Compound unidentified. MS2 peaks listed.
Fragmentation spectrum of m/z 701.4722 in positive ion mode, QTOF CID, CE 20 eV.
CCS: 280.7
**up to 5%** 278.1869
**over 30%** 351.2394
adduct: [2M+H]+
formula: C18H30N4O3
smiles: CCC(=O)NCC1CC(=O)N(C(C)(C)C)C1c1cnn(CCOC)c1
